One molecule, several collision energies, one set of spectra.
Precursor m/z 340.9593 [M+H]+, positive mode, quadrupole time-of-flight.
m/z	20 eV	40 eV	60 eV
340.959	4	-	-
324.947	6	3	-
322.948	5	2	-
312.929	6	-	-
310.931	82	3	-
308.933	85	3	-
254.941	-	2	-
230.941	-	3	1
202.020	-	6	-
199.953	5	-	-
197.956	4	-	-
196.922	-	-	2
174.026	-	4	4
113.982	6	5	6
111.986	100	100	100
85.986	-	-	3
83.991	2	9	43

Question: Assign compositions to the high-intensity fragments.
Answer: 308.933 C11H6BrN2O2S+, 111.986 C4H2NOS+, 83.991 C3H2NS+
Question: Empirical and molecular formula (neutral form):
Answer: C12H9BrN2O3S
Question: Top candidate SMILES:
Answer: COC(=O)c1cc(NC(=O)c2cscn2)ccc1Br
